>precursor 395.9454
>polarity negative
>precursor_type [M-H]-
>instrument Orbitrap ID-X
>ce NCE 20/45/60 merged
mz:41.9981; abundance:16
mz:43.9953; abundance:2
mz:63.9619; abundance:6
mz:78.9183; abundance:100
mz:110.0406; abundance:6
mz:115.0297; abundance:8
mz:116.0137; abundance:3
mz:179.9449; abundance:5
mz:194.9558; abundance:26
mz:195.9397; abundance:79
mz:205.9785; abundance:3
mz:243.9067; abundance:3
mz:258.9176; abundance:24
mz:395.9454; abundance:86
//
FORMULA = C14H9BrFN3O3S
SMILES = N#Cc1cc(Br)cc(S(=O)(=O)NC(=O)Cc2ccc(F)cn2)c1
